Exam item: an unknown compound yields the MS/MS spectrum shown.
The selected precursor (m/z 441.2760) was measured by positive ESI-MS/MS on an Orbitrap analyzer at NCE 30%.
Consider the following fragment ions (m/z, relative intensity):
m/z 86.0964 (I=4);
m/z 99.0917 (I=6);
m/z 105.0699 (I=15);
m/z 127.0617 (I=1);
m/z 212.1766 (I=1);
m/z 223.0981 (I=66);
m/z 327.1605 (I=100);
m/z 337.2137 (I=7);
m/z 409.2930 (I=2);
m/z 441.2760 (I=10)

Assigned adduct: [M+H]+. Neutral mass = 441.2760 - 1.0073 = 440.2687 Da.
37 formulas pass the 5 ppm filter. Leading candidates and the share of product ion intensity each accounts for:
C23H37FN2O5 +0.2 ppm, 98%
C27H32N6 -0.3 ppm, 98%
C24H41FN2S2 -1.8 ppm, 98%
Result: C27H32N6 (-0.3 ppm, RDBE 15). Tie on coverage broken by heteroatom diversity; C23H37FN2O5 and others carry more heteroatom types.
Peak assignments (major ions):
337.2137 C19H25N6+, loss of C8H8
327.1605 C21H19N4+, loss of C6H14N2
223.0981 C13H11N4+, loss of C14H22N2
105.0699 C8H9+, loss of C19H24N6
99.0917 C5H11N2+, loss of C22H22N4
Bond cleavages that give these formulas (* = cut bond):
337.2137 *Nc1ncnc2[nH]c(-c3ccc(CN4CCN(CC)CC4)cc3)cc12
327.1605 *Cc1ccc(-c2cc3c(NC(C)c4ccccc4)ncnc3[nH]2)cc1
105.0699 *C(C)c1ccccc1
The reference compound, CCN1CCN(Cc2ccc(-c3cc4c(NC(C)c5ccccc5)ncnc4[nH]3)cc2)CC1, has the formula C27H32N6.
